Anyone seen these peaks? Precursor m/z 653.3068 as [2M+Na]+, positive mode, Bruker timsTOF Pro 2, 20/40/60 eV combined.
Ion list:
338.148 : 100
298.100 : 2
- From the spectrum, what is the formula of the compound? C17H21N3O3
- Formula, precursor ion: C34H42N6NaO6+
- Peak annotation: 338.148 C17H21N3NaO3+
